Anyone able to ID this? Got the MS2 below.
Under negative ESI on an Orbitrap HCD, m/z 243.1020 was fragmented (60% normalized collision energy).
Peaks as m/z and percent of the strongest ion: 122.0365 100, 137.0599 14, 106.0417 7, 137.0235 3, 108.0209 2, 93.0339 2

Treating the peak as [M-H]- leaves a neutral of 243.1020 + 1.0073 = 244.1093 Da.
Even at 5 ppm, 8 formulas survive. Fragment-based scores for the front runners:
C9H17N4O2P +1.5 ppm, 98%
C15H16O3 -2.7 ppm, 100%
C6H18FN4O3P -3.2 ppm, 98%
C8H13FN6O2 +3.6 ppm, 98%
C7H18ClFN4O2 -3.9 ppm, 96%
Parsimony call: C15H16O3 (-2.7 ppm, RDBE 8) beats C9H17N4O2P, which covers the fragments equally but needs more heteroatom kinds.
The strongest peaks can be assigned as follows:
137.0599 C8H9O2-, loss of C7H6O
122.0365 C7H6O2-, loss of C8H9O
106.0417 C7H6O-, loss of C8H9O2
Occurrence, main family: Dioscoreaceae
Best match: Batatasin IV (C15H16O3), SMILES COc1cc(O)cc(CCc2ccccc2O)c1
